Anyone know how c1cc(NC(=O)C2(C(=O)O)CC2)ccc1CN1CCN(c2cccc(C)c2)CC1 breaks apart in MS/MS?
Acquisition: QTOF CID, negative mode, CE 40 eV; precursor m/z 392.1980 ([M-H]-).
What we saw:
n|m/z|rel_int
1|348.2089|955
2|346.1931|26
3|280.1830|1000
4|175.1242|126
5|173.0864|866
6|172.0764|32
7|120.0815|218
8|106.0661|41
9|104.0509|355
Ion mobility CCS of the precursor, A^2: 218.4
